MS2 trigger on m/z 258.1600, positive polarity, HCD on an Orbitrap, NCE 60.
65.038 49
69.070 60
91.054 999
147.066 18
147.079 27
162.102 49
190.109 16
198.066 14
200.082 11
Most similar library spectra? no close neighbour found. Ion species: [M+H]+. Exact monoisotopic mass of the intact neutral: 257.1528. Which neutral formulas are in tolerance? C15H19N3O (-0.3 ppm), C10H19F4N3 (+4.7 ppm), C12H20FN3O2 (-4.8 ppm); 4 CHNOPSFCl formulas within 5 ppm. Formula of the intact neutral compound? C15H19N3O. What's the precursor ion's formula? C15H20N3O+. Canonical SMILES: c1ccc(CNc2nnc(CC3CCCC3)o2)cc1.
